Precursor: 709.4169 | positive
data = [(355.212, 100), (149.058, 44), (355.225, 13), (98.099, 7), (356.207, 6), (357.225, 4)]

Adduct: [2M+H]+. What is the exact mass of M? 354.2056. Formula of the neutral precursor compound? C20H26N4O2. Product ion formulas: 355.212 C20H27N4O2+. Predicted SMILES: CCOc1ccc(C(=O)N(Cc2cncnc2)C2CCCNCC2)cc1. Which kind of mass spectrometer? Bruker timsTOF Pro 2. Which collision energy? stepped 20/40/60 eV.
